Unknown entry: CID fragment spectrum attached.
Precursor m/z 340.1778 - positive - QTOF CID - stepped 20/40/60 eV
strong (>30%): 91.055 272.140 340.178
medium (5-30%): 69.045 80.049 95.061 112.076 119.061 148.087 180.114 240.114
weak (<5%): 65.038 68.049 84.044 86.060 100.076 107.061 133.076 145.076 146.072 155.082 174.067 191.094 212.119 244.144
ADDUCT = [M+H]+
FORMULA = C18H21N5O2
SMILES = COC1CC(c2ncc[nH]2)N(Cc2nc(Cc3ccccc3)no2)C1
NAME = 3-benzyl-5-{[(4R)-2-(1H-imidazol-2-yl)-4-methoxypyrrolidin-1-yl]methyl}-1,2,4-oxadiazole
